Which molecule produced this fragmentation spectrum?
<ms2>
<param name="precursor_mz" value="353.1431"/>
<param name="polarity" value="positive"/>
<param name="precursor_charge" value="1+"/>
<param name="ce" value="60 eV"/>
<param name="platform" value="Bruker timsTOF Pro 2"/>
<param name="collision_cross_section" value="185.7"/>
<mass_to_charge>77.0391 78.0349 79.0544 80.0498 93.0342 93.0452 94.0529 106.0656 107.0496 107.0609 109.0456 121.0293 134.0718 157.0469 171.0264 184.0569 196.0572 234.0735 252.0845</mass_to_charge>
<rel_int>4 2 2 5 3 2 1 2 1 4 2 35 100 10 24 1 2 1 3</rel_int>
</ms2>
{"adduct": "[M+H]+", "formula": "C16H18F2N4O3", "smiles": "COCc1nc2n(n1)CC(NC(=O)c1ccc(OC(F)F)cc1)CC2"}
